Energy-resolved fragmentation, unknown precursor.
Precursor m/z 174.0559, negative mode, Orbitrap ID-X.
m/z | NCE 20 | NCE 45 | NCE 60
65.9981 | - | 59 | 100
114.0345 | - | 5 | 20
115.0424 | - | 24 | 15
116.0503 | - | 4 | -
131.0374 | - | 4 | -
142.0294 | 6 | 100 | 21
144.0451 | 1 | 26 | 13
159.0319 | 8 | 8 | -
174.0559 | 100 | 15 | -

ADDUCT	[M-H]-
FRAGMENTS	144.0451 C9H6NO-; 142.0294 C9H4NO-; 115.0424 C8H5N-; 114.0345 C8H4N-
FORMULA	C10H9NO2
CLASS	Indoles and derivatives / Indolecarboxylic acids and derivatives
NP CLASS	Alkaloids > Tryptophan alkaloids > Simple indole alkaloids
SMILES	COC(=O)c1c[nH]c2ccccc12
NAME	Methyl indole-3-carboxylate
